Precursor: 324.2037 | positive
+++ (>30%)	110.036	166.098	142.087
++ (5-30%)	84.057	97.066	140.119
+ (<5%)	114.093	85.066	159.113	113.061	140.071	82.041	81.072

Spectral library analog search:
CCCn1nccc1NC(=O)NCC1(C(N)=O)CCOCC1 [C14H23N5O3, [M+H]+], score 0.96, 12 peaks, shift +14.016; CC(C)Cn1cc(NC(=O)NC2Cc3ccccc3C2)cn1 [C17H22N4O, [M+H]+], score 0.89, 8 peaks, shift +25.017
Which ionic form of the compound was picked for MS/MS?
[M+H]+
Which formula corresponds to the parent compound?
C15H25N5O3
Peak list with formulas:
166.098 C8H12N3O+; 142.087 C7H12NO2+; 110.036 C4H4N3O+; 97.066 C6H9O+; 84.057 C3H6N3+
Enter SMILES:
CC(C)Cn1nccc1NC(=O)NCC1(C(N)=O)CCOCC1
Instrument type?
Bruker timsTOF Pro 2
Which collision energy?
40 eV
Collision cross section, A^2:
177.6
